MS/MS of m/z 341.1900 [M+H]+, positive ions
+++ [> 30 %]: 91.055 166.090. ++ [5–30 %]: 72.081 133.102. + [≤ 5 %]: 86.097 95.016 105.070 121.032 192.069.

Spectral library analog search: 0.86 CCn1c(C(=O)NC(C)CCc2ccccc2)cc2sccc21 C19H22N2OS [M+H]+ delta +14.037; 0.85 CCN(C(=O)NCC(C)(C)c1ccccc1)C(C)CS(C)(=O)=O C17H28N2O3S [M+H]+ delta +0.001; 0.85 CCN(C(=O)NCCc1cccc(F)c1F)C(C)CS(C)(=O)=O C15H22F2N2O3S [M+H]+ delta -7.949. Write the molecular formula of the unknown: C17H28N2O3S. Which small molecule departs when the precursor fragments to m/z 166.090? C11H13NO. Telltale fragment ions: 91.055 = benzyl/tropylium. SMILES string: CCN(C(=O)NC(c1ccccc1)C(C)C)C(C)CS(C)(=O)=O. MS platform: Bruker timsTOF Pro 2. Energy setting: stepped 20/40/60 eV. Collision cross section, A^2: 177.5.
